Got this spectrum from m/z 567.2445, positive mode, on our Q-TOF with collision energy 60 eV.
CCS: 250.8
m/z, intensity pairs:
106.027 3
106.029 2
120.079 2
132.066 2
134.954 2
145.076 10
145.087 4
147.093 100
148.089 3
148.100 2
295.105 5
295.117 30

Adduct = [2M+Na]+
Formula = C14H16N4O2
Smiles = Cc1ccnc(C(NC(=O)c2cc(C)on2)C2CC2)n1
